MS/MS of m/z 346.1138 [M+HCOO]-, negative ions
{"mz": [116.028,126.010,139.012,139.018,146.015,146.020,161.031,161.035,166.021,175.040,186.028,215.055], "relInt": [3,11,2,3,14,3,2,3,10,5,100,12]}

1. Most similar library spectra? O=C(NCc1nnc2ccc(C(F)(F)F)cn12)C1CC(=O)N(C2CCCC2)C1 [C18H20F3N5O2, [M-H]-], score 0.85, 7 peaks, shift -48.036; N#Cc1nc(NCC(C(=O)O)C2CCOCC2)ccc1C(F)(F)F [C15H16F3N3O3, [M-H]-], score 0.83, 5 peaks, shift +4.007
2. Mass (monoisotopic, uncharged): 301.1150
3. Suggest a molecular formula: C12H14F3N5O
4. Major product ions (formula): 215.055 C8H6F3N4-; 186.028 C7H3F3N3-; 166.021 C7H2F2N3-; 146.015 C7HFN3-
5. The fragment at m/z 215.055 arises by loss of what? C5H9NO3
6. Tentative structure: CC(C)NC(=O)NCc1nnc2ccc(C(F)(F)F)cn12
7. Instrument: Bruker timsTOF Pro 2
8. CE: 40 eV
9. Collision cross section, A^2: 172.9
